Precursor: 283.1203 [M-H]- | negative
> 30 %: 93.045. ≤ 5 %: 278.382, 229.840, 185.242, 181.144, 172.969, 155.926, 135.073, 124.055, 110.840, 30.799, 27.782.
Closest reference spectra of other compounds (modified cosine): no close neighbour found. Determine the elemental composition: C15H16N4O2. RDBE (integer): 10. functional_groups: amide, benzene ring, pyrimidine. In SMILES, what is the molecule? Cc1ncncc1C(=O)NCCNC(=O)c1ccccc1. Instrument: Bruker timsTOF Pro 2. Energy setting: 40 eV. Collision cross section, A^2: 177.5.
